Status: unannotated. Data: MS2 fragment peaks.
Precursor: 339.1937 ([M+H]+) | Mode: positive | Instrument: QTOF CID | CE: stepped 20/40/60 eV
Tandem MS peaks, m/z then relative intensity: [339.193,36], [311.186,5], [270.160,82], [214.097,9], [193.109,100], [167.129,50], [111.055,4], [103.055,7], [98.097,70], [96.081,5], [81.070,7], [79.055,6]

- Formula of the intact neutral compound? C18H22N6O
- SMILES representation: N#Cc1cccc(CCNC(=O)N2CCCC(Cn3ccnn3)C2)c1
